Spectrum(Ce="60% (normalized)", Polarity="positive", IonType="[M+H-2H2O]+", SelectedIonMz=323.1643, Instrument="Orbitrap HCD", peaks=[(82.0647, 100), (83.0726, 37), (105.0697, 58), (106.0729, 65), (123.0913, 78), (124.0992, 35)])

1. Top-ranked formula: C21H26O5
2. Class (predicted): Organoheterocyclic compounds > Benzodioxoles
3. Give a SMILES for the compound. C1(C)C=C(C)C2C(c3ccc4c(c3)OCO4)OCC1(COC(C)=O)C2C
